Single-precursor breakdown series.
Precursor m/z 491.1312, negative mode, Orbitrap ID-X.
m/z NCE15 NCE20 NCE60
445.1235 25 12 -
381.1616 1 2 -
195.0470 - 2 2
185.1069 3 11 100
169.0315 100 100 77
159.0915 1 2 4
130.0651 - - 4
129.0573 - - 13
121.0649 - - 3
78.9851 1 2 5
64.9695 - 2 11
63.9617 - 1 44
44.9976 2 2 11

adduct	[M+HCOO]-
fragments	185.1069 C12H13N2-; 129.0573 C9H7N-; 64.9695 HO2S-; 63.9617 O2S-
formula	C22H26N2O4S2
smiles	CCc1ccc(S(=O)(=O)C2CS(=O)(=O)CC2NCCc2c[nH]c3ccccc23)cc1
